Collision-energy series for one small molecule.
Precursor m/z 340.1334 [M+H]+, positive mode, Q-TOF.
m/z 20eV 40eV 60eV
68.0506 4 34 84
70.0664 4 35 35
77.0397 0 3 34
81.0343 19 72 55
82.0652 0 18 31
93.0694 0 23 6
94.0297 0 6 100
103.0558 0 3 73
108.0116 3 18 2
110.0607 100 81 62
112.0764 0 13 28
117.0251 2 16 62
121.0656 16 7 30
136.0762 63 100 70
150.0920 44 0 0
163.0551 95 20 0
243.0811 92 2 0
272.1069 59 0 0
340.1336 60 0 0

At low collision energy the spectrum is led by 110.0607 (C6H8NO+); at high energy, 94.0297 (C5H4NO+) takes over.
{"formula": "C15H21N3O4S", "smiles": "Cc1noc(C)c1CN(C)S(=O)(=O)N1CCCC1c1ccco1"}
